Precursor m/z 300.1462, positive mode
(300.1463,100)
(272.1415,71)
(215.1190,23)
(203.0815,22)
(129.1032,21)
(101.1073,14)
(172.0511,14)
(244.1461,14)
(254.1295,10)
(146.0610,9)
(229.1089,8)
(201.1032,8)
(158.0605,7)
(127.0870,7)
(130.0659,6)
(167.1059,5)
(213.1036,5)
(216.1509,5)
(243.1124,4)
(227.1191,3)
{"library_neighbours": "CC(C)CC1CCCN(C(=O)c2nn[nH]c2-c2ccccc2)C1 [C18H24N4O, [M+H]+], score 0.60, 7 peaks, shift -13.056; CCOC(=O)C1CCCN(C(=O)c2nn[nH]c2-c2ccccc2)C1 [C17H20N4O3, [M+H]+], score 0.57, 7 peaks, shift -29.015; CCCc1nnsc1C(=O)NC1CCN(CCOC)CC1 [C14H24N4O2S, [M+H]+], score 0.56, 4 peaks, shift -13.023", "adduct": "[M+H]+", "neutral_mass": "299.1382", "candidate_formulas": "C9H23Cl2N7 (-0.9 ppm), C15H17N5O2 (+2.3 ppm), C15H25NOS2 (+3.9 ppm), C12H21ClF3N3 (+4.4 ppm), C10H15F2N9 (-9.8 ppm); 26 CHNOPSFCl formulas within 10 ppm", "formula": "C15H17N5O2", "fragments": "229.1089 C12H13N4O+; 172.0511 C9H6N3O+; 129.1032 C6H13N2O+; 127.0870 C6H11N2O+; 101.1073 C5H13N2+", "smiles": "c1(-c2[nH]nnc2C(=O)N2CCCN(C)C(=O)C2)ccccc1", "instrument": "Bruker timsTOF Pro 2", "collision_energy": "20 eV", "ccs": "168.4"}
